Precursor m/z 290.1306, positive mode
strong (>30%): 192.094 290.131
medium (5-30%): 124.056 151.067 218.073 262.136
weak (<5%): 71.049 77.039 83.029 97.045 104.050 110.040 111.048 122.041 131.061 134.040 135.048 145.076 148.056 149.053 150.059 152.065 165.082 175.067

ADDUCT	[M+H]+
FORMULA	C15H16FN3O2
SMILES	Cc1cc(NC(=O)C2CCCO2)n(-c2ccccc2F)n1
INSTRUMENT	Bruker timsTOF Pro 2
COLLISION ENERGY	20/40/60 eV combined
CCS	163.3
